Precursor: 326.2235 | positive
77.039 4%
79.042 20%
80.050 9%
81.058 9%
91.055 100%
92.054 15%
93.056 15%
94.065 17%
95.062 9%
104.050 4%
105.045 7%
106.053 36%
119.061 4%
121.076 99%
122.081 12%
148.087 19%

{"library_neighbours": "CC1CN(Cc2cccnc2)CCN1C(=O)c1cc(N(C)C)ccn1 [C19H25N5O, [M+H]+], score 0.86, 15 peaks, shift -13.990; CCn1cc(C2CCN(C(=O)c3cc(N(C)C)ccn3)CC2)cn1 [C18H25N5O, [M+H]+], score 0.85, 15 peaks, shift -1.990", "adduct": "[M+H]+", "candidate_formulas": "C17H28FN3O2 (-1.0 ppm), C20H27N3O (+2.5 ppm), C10H28FN9S (-3.1 ppm), C19H32ClNO (-3.1 ppm), C12H31N5O3S (+4.5 ppm); 16 CHNOPSFCl formulas within 10 ppm", "formula": "C20H27N3O", "smiles": "c1ccccc1C(CC)CN(CC)C(=O)c1cc(N(C)C)ccn1", "instrument": "Bruker timsTOF Pro 2", "collision_energy": "60 eV", "ccs": "179.5"}
